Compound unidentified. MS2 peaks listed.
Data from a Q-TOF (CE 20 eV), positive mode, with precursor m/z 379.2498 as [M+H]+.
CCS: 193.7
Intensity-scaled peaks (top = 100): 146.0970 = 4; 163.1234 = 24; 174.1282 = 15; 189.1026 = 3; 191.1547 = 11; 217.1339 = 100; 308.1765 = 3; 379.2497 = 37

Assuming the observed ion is [M+H]+, M is 379.2498 - 1.0073 = 378.2425 Da.
There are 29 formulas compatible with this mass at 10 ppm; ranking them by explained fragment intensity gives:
C23H30N4O +1.5 ppm, 100%
C20H31FN4O2 -1.5 ppm, 98%
C21H35N2O2P -2.9 ppm, 98%
C22H35ClN2O -3.4 ppm, 98%
C20H34N4OS -7.4 ppm, 98%
Fragment-based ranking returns C23H30N4O; error = +1.5 ppm, RDBE = 11.
Assigned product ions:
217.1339 C13H17N2O+, loss of C10H14N2
191.1547 C12H19N2+, loss of C11H12N2O
174.1282 C12H16N+, loss of C11H15N3O
163.1234 C10H15N2+, loss of C13H16N2O
146.0970 C10H12N+, loss of C13H19N3O
On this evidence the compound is 1-[1-phenyl-2-(pyrrolidin-1-yl)ethyl]-3-[(1,2,3,4-tetrahydroisoquinolin-1-yl)methyl]urea (C23H30N4O), SMILES O=C(NCC1NCCc2ccccc21)NC(CN1CCCC1)c1ccccc1.
